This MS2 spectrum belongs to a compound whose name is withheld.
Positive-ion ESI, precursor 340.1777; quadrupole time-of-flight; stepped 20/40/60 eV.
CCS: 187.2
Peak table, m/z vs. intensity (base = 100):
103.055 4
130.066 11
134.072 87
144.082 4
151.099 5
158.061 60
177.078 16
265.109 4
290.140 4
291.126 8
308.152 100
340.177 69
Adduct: [M+H]+
Formula: C18H21N5O2
Name: N-[2-(methoxymethyl)-5H,6H,7H,8H-[1,2,4]triazolo[1,5-a]pyridin-6-yl]-6-methyl-1H-indole-3-carboxamide
Smiles: COCc1nc2n(n1)CC(NC(=O)c1c[nH]c3cc(C)ccc13)CC2
